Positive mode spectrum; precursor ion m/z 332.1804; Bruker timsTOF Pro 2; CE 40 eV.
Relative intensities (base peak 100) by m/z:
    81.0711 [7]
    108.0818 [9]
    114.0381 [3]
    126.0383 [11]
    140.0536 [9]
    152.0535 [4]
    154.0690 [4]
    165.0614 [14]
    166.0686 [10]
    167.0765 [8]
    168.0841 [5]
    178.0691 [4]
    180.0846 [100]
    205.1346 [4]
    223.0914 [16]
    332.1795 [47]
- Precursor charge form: [M+H]+
- Molecule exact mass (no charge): 331.1718
- Formula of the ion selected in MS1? C18H26N3OS+
- Which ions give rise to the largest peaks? 223.0914 C11H15N2OS+; 180.0846 C10H14NS+; 165.0614 C9H11NS+
- Formula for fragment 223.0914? C11H15N2OS+
- Mass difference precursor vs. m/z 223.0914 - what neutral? C7H11N
- Formula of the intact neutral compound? C18H25N3OS
- From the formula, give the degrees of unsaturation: 8
- Functional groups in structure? amide, nitrile, piperidine, thiazole
- Which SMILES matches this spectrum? C1CCCC(C#N)(C(=O)N2CCCC(c3nc(C)c(C)s3)C2)C1
